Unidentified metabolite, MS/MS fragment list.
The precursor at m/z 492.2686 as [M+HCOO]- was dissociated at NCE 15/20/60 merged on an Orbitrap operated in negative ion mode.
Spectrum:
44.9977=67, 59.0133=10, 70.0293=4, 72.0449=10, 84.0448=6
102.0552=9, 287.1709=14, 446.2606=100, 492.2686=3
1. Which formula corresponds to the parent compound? C19H37N5O7
2. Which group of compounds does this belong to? Carbohydrates and carbohydrate conjugates
3. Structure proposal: CNC1C(O)C(OC2C(N)CC(N)C(OC3OC(CN)=CCC3N)C2O)OCC1(C)O
4. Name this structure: sisomicin
5. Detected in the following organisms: Micromonospora inyonensis
